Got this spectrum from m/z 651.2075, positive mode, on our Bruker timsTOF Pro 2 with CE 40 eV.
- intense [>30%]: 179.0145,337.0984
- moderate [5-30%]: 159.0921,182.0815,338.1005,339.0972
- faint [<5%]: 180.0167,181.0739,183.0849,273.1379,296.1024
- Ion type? [2M+Na]+
- Suggest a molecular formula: C17H18N2O2S
- What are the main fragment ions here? 337.0984 C17H18N2NaO2S+; 181.0739 C10H10N2Na+; 179.0145 C7H8NaO2S+; 159.0921 C10H11N2+
- Functional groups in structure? aniline nitrogen, sulfonamide, benzene ring, indole
- Structural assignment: c1ccc(CS(=O)(=O)N(CC)c2ccc3[nH]ccc3c2)cc1
